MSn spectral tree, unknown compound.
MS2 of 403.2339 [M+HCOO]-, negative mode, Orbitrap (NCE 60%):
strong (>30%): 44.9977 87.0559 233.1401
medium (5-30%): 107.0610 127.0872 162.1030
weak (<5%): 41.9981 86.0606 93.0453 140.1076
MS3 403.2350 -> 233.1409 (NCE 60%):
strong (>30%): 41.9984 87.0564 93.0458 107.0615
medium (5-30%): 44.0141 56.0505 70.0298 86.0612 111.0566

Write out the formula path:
C21H31N4O4- -(C9H14O3)-> C12H17N4O-
Deduce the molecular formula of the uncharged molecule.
C20H30N4O2
Elucidated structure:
CC(NC(=O)CC1CCCCC1)C(=O)NC1CCN(c2ccccn2)C1
